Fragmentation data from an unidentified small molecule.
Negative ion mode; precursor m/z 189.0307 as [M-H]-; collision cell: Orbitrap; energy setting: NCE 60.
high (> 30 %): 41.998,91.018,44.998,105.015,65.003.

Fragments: 91.018 C6H3O-; 44.998 CHO2-
Formula: C9H6N2O3
Rdbe: 8
Smiles: O=C(O)c1ccc(-c2ncno2)cc1
